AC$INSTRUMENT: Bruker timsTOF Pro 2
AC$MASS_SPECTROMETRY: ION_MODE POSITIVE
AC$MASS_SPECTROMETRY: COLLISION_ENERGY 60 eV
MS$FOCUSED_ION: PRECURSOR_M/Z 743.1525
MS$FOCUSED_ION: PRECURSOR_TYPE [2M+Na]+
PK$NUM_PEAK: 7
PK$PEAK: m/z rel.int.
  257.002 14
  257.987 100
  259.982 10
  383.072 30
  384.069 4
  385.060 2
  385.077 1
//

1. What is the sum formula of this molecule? C14H20N2O5S2
2. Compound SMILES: CN(CC(=O)NC1(C(=O)O)CCCCC1)S(=O)(=O)c1cccs1
